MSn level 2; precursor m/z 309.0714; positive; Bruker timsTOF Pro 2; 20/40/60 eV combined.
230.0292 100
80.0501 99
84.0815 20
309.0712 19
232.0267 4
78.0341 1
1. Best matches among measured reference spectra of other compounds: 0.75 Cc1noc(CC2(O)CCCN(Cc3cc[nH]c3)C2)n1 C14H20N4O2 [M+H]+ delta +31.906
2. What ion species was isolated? [M+H]+
3. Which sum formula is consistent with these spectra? C13H17BrN4
4. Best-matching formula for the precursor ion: C13H18BrN4+
5. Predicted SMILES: Brc1cnn(C2CCN(Cc3cc[nH]c3)CC2)c1
